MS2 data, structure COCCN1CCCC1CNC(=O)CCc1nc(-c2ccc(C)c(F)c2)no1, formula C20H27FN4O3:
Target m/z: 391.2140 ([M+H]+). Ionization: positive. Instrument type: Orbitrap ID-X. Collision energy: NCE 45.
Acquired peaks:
142.1224	100	C8H16NO+
110.0961	29	C7H12N+
88.0753	22	C4H10NO+
84.0804	15	C5H10N+
59.0489	12	C3H7O+
56.0492	9	C3H6N+
205.0774	9	C11H10FN2O+
58.0648	8	C3H8N+
128.1067	5	C7H14NO+
114.0910	4	C6H12NO+
67.0539	4	C5H7+
82.0648	4	C5H8N+
